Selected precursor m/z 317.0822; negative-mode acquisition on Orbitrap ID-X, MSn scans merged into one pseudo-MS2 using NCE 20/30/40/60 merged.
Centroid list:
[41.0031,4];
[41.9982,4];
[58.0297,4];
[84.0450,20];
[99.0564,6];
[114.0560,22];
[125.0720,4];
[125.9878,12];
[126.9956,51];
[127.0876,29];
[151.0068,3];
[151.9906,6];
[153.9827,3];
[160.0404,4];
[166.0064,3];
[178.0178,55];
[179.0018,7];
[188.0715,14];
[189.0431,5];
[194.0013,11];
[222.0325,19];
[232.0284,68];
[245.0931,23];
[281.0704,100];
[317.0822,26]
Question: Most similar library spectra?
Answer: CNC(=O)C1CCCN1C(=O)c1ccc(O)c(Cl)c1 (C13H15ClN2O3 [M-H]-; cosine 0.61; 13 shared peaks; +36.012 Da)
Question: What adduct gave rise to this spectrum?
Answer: [M-H]-
Question: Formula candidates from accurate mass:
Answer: C14H20Cl2N2O2 (-2.2 ppm), C8H17F2N4O5P (-3.1 ppm), C15H15ClN4O2 (+3.5 ppm), C10H20FO8P (+4.7 ppm); 35 CHNOPSFCl formulas within 5 ppm
Question: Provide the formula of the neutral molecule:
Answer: C15H15ClN4O2
Question: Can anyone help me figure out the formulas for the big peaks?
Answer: 232.0284 C11H7ClN3O-, 178.0178 C8H5ClN3-, 127.0876 C6H11N2O-, 125.0720 C6H9N2O-, 114.0560 C5H8NO2-, 99.0564 C4H7N2O-, 84.0450 C4H6NO-, 41.0031 C2HO-
Question: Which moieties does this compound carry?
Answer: amide; lactam; pyridine; aryl chloride
Question: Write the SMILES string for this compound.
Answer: O=C(CCN1CCCC1=O)Nc1ccc2cc(Cl)cnc2n1
